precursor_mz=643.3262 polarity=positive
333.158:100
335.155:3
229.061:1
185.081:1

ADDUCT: [2M+Na]+
FORMULA: C19H22N2O2
FRAGMENTS: 333.158 C19H22N2NaO2+
RDBE: 10
INSTRUMENT: Bruker timsTOF Pro 2
COLLISION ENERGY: stepped 20/40/60 eV
CCS: 261.6
